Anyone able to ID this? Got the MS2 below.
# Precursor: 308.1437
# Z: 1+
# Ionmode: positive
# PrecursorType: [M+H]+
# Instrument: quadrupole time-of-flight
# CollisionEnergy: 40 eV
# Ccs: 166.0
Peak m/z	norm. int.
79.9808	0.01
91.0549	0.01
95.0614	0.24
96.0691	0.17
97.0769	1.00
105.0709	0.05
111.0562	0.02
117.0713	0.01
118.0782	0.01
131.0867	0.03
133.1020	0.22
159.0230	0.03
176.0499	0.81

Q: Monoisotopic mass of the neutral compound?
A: 307.1354
Q: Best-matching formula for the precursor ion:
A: C15H22N3O2S+
Q: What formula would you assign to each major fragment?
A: 133.1020 C10H13+, 105.0709 C8H9+, 97.0769 C5H9N2+, 96.0691 C5H8N2+, 95.0614 C5H7N2+
Q: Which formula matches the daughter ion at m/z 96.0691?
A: C5H8N2+
Q: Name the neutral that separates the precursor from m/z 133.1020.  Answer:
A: C5H9N3O2S
Q: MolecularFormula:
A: C15H21N3O2S
Q: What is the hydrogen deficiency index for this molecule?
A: 7
Q: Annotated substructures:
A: sulfonamide; benzene ring; pyrazole
Q: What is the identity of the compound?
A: N-[1-(2,3-dimethylphenyl)ethyl]-1,4-dimethyl-1H-pyrazole-5-sulfonamide
Q: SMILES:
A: Cc1cccc(C(C)NS(=O)(=O)c2c(C)cnn2C)c1C
